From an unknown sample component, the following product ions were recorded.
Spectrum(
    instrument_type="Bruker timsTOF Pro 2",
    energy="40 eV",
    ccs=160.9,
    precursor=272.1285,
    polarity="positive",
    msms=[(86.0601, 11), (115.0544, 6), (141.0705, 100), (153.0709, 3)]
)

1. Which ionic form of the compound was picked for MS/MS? [M+H]+
2. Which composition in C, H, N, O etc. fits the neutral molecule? C16H17NO3
3. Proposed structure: CC(CNC(=O)Cc1cccc2ccccc12)C(=O)O
